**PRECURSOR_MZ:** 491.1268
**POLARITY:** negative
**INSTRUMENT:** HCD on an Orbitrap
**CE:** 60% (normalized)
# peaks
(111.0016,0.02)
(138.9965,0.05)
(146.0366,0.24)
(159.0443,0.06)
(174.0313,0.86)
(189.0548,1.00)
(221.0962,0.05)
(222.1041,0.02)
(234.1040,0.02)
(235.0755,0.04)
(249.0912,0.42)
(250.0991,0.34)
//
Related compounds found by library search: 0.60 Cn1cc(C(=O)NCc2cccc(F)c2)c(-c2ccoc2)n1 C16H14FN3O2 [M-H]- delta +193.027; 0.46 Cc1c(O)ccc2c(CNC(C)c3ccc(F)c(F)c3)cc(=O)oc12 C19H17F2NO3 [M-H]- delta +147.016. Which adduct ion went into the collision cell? [M-H]-. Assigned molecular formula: C26H24N2O6S. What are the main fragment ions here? 146.0366 C9H6O2-; 138.9965 C5H3N2OS-. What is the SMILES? COC(=O)c1sc(N2C(=O)C(=O)C(=C(O)c3ccc(OC)c(C)c3)C2c2ccc(C)cc2)nc1C.
